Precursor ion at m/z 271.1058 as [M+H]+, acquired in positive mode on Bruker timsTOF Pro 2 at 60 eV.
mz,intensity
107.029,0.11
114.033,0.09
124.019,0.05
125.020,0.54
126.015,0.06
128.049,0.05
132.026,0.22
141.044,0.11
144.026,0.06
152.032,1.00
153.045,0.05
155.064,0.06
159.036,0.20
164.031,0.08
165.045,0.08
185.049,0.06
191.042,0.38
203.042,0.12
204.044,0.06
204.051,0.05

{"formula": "C13H13F3N2O", "rdbe": "7", "smiles": "N#Cc1ccc(C(F)(F)F)c(NCC2CCOC2)c1", "name": "3-{[(oxolan-3-yl)methyl]amino}-4-(trifluoromethyl)benzonitrile"}
